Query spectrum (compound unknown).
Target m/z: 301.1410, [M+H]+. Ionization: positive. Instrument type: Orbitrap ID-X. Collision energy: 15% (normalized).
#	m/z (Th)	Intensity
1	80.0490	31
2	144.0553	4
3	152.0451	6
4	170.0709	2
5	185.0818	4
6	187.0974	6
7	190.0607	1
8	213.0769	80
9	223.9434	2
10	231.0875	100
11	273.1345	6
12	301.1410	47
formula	C14H16N6O2
rdbe	10
groups	ester, pyridine
smiles	CC1=C(C(=O)OC(C)C)C(c2cccnc2)n2nnnc2N1
